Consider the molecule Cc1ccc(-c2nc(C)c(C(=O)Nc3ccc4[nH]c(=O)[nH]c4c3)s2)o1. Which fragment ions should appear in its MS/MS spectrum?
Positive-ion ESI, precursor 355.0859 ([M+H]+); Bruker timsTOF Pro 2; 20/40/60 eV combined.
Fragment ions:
108.0450 <5%>
123.0142 <3%>
125.0061 <10%>
136.0221 <3%>
137.0299 <16%>
138.0377 <28%>
152.0535 <9%>
164.0168 <5%>
178.0323 <4%>
180.0482 <18%>
206.0276 <5%>
355.0863 <100%>
CCS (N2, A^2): 187.3
